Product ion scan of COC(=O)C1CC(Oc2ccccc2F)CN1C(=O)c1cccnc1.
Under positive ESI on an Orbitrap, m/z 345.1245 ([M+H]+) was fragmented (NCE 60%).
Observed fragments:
strong [over 30%]: 78.033 [C5H4N+] 106.028 [C6H4NO+] 108.044 [C6H6NO+] 128.070 [C6H10NO2+] 193.061 [C9H9N2O3+]. medium [5 to 30%]: 68.049 [C4H6N+] 79.041 [C5H5N+] 80.049 [C5H6N+] 96.044 [C5H6NO+] 133.039 [C7H5N2O+] 165.066 [C8H9N2O2+] 175.087 [C10H11N2O+]. weak [up to 5%]: 51.023 [C4H3+] 93.057 120.080 134.047 [C7H6N2O+] 136.039 [C7H6NO2+] 147.055 [C8H7N2O+] 173.071 [C10H9N2O+] 233.092 [C12H13N2O3+].
